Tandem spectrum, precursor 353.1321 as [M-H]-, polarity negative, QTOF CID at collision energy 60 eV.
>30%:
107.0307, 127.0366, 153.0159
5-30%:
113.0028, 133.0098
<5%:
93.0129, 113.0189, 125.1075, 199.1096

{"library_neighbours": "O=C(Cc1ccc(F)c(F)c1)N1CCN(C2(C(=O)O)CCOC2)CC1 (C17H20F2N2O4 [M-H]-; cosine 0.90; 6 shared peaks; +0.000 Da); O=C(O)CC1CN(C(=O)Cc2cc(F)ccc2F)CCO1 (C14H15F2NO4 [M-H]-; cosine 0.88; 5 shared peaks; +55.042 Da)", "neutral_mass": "354.1391", "formula": "C17H20F2N2O4", "precursor_ion": "C17H19F2N2O4-", "smiles": "O=C(Cc1cc(F)ccc1F)N1CCN(C2(C(=O)O)CCOC2)CC1"}
